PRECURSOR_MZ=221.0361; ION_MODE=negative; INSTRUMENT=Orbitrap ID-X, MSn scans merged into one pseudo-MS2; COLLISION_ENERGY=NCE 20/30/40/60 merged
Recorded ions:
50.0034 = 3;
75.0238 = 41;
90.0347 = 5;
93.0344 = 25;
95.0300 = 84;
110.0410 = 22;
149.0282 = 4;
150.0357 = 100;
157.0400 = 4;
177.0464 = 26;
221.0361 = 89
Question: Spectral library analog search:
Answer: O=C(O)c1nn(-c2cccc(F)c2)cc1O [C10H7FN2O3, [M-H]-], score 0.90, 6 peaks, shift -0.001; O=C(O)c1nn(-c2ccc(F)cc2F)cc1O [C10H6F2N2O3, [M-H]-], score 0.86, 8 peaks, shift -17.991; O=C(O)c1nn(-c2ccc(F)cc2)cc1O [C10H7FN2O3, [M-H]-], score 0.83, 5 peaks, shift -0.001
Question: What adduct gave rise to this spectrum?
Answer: [M-H]-
Question: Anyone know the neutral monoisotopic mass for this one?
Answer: 222.0441
Question: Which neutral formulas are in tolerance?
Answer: C7H11ClF4O (-0.4 ppm), C5H8ClFN6O (+0.7 ppm), C6H6N8S (-1.1 ppm), C8H9F3N2S (-2.2 ppm), C10H7FN2O3 (-3.1 ppm); 9 CHNOPSFCl formulas within 5 ppm
Question: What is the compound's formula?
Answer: C10H7FN2O3
Question: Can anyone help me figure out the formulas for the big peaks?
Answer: 177.0464 C9H6FN2O-; 157.0400 C9H5N2O-; 95.0300 C6H4F-; 75.0238 C6H3-
Question: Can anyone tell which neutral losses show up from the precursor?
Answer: CO2 (carbon dioxide) to 177.0464
Question: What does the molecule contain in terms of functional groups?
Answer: carboxylic acid, benzene ring, pyrazole, aryl fluoride
Question: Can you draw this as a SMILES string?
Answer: O=C(O)c1nn(-c2ccccc2F)cc1O
